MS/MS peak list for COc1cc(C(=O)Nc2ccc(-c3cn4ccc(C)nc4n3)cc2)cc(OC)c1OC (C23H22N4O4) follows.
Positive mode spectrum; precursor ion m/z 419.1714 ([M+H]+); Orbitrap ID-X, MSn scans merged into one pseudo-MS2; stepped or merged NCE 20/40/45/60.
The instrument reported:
MAJOR, > 30 %: 196.0869,197.0947,224.1057,419.1710
MODERATE, 5–30 %: 149.0231,281.1399,389.1241,403.1399
